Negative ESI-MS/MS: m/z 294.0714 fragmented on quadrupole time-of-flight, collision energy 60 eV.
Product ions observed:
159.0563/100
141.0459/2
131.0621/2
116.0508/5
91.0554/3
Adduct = [M-H]-
Formula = C16H13N3OS
Fragments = 116.0508 C8H6N-, 91.0554 C7H7-
Smiles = Cc1ccc(C(=O)Nc2nc(-c3ccccc3)ns2)cc1
